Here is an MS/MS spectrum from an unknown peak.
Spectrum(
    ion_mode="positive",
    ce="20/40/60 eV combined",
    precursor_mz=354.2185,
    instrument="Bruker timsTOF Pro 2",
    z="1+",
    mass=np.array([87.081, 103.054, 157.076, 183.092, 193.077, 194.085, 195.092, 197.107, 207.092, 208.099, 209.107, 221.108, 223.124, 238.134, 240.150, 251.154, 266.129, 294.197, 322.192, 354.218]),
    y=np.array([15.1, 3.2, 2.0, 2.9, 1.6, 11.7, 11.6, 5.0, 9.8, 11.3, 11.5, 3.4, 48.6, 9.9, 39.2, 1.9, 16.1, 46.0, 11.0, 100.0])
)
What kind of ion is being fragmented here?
[M+H]+
Based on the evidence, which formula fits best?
C21H27N3O2
Molecular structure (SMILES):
n1ccc(-c2ccccc2)nc1C1CCN(C(=O)C(CCC)OC)CC1
